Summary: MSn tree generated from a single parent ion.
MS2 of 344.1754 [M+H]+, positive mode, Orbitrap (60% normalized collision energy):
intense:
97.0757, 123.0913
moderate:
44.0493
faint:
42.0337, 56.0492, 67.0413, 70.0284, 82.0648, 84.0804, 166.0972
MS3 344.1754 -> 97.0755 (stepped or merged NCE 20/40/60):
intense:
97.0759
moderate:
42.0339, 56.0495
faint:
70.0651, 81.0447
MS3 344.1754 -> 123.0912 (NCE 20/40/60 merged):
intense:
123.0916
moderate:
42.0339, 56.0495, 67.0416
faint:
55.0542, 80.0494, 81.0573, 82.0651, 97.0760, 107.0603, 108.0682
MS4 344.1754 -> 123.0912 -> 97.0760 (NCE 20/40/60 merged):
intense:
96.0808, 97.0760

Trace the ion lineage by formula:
C14H26N5O3S+ -(C9H17N3O3S)-> C5H9N2+
C14H26N5O3S+ -(C7H15N3O3S)-> C7H11N2+ -(C2H2)-> C5H9N2+
FORMULA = C14H25N5O3S
SMILES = Cc1c(C(C)NC(=O)NC2CCN(S(C)(=O)=O)CC2)cnn1C
